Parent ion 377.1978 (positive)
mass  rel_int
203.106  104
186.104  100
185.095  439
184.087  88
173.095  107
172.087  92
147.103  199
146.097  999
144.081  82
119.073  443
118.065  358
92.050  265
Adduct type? [M+H]+
Empirical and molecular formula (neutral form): C22H24N4O2
Calculated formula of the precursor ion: C22H25N4O2+
Any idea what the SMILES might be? O=C(Nc1ccc2[nH]c(C3CCCO3)nc2c1)C1(c2cccnc2)CCCC1
Instrument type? Bruker timsTOF Pro 2
CE: 60 eV
CCS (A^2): 201.4
